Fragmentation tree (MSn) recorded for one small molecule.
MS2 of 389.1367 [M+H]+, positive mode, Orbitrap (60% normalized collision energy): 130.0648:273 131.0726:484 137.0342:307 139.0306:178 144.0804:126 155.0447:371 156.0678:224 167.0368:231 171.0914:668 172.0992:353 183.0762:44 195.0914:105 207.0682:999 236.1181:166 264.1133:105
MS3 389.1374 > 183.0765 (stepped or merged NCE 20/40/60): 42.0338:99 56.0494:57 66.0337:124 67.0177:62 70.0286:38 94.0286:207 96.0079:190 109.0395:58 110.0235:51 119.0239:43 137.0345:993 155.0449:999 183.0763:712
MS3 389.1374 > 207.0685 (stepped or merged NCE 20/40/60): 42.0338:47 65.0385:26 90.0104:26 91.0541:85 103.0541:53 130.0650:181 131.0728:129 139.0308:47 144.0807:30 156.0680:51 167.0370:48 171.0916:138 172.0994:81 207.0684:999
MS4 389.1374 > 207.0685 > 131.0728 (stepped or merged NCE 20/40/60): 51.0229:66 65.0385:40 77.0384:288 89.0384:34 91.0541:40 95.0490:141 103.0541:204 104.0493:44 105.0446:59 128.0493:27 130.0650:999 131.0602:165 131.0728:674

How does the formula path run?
C19H22ClN4O3+ -(C11H11ClN2)-> C8H11N2O3+
C19H22ClN4O3+ -(C8H10N2O3)-> C11H12ClN2+
Empirical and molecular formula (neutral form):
C19H21ClN4O3
In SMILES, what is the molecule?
CCOC(=O)C1=C(C)NC(=O)NC1c1c(C)nn(-c2ccc(C)cc2)c1Cl
